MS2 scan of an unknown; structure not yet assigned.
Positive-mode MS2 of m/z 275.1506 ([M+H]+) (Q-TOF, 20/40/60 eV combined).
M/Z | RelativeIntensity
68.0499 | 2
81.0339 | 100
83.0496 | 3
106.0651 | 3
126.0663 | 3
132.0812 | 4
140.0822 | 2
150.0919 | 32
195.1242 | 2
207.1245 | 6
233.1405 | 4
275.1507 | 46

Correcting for [M+H]+, the parent compound comes out at 275.1506 - 1.0073 = 274.1433 Da.
Formula: C14H18N4O2, +1.3 ppm, RDBE 8 (one of 12 candidates at 10 ppm).
Annotated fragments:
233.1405 C12H17N4O+, loss of ketene (C2H2O)
207.1245 C10H15N4O+, loss of C4H4O
150.0919 C9H12NO+, loss of C5H7N3O
132.0812 C9H10N+, loss of C5H9N3O2
81.0339 C5H5O+, loss of C9H14N4O
Explained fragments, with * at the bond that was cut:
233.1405 *Nc1ccn(C2CCN(Cc3ccco3)C2)n1
207.1245 *CN1CCC(n2ccc(NC(C)=O)n2)C1
150.0919 *C1CCN(Cc2ccco2)C1
81.0339 *Cc1ccco1
The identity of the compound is CC(=O)Nc1ccn(C2CCN(Cc3ccco3)C2)n1, formula C14H18N4O2.
